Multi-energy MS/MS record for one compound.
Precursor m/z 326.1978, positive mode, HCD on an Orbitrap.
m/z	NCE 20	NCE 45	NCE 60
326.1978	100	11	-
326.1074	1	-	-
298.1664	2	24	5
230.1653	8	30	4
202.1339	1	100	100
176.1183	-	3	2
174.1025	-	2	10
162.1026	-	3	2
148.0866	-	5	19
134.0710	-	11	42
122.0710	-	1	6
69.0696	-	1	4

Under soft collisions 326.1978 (C18H24N5O+) leads; under hard collisions 202.1339 (C12H16N3+) leads.
Which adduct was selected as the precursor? [M+H]+
Key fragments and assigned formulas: 298.1664 C16H20N5O+; 230.1653 C14H20N3+; 202.1339 C12H16N3+; 148.0866 C8H10N3+; 134.0710 C7H8N3+
Formula: C18H23N5O
Q: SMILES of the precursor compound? c1cnc(OCC2CCN(c3cc(C4CCC4)ncn3)CC2)cn1
What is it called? 4-cyclobutyl-6-{4-[(pyrazin-2-yloxy)methyl]piperidin-1-yl}pyrimidine
